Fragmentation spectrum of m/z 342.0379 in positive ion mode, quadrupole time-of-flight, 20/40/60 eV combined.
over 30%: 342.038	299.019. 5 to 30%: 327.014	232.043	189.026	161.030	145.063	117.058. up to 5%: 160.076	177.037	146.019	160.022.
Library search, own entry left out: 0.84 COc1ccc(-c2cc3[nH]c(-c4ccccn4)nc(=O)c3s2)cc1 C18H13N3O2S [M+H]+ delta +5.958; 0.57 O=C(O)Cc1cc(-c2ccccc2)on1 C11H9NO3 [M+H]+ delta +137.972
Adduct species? [M+H]+
Deduce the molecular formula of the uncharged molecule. C16H11N3O2S2
Annotate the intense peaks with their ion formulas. 327.014 C15H9N3O2S2+
Identify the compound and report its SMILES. s1ccnc1-c1nc2cc(-c3ccc(OC)cc3)sc2c(=O)[nH]1
